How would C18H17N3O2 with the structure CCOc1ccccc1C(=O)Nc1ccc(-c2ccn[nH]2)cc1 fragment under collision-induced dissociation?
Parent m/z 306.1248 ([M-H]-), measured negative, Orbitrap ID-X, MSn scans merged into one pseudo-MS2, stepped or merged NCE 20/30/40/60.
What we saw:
42.010 6
93.035 8
129.058 13
130.066 17
158.072 100
278.093 100
306.124 18
